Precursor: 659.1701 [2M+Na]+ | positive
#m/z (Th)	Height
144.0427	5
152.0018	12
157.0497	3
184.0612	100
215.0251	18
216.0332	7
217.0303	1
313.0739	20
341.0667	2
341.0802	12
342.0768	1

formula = C13H14N6O2S
smiles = COc1ccc(C)cc1-n1nnnc1SCc1nnc(C)o1
instrument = Bruker timsTOF Pro 2
collision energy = 40 eV
ccs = 246.5
